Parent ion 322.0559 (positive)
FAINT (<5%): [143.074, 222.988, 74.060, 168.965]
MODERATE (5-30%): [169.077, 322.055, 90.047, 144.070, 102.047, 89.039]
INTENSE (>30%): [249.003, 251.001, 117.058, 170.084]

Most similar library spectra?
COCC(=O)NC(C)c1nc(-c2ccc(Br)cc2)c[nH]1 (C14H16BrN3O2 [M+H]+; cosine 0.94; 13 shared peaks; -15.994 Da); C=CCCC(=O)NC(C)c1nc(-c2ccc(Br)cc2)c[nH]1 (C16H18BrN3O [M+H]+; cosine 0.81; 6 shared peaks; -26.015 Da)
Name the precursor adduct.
[M+H]+
Q: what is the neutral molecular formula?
C14H16BrN3O
Structural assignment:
c1cc(Br)ccc1-c1c[nH]c(C(C)NC(=O)CC)n1
MS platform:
Bruker timsTOF Pro 2
Energy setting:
20/40/60 eV combined
CCS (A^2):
170.5
